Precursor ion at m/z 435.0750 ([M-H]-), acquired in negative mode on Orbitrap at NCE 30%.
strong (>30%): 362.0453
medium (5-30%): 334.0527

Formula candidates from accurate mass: C23H17ClN2O5 (-0.7 ppm), C13H14F6N4O6 (+1.2 ppm), C16H17ClN8O3S (-2.3 ppm), C24H13ClN6O (-3.8 ppm); 168 CHNOPSFCl formulas within 5 ppm. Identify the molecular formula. C23H17ClN2O5. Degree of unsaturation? 16. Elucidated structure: c1c(NC(=O)c2ccco2)ccc2nc(-c3cccc(Cl)c3)cc(OCC(=O)OC)c12. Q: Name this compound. METHYL 2-{[2-(3-CHLOROPHENYL)-6-(FURAN-2-AMIDO)QUINOLIN-4-YL]OXY}ACETATE.
